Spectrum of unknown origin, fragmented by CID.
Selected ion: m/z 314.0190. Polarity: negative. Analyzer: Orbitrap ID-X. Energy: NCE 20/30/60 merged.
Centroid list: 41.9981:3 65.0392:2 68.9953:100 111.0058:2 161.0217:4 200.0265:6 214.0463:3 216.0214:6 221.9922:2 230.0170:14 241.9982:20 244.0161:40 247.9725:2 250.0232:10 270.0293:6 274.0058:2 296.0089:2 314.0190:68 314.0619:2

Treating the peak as [M-H]- leaves a neutral of 314.0190 + 1.0073 = 315.0263 Da.
Formula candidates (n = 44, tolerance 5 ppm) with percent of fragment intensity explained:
C12H5F4N3O3 -1.4 ppm, 92%
C6H13ClF3N3O4S -1.5 ppm, 86%
C13H9F3NO3P -3.0 ppm, 99%
C14H9ClF3NO2 -3.5 ppm, 99%
Coverage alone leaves C14H9ClF3NO2 and C13H9F3NO3P tied. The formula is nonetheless C14H9ClF3NO2 (-3.5 ppm, RDBE 9).
Fragment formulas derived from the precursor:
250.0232 C13H7ClF2N-, loss of CHFO2
244.0161 C13H7ClNO2-, loss of CHF3
241.9982 C11H4ClF3N-, loss of C3H4O2
230.0170 C13H6ClFN-, loss of CH2F2O2
68.9953 CF3-, loss of C13H8ClNO2
Pieces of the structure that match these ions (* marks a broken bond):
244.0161 *C1(C#CC2CC2)OC(=O)Nc2ccc(Cl)cc21
68.9953 *C(F)(F)F
Here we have efavirenz, C14H9ClF3NO2, whose SMILES is O=C1Nc2ccc(Cl)cc2C(C#CC2CC2)(C(F)(F)F)O1.
Structural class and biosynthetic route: Alkaloids > Tryptophan alkaloids
Most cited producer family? Trichocomaceae
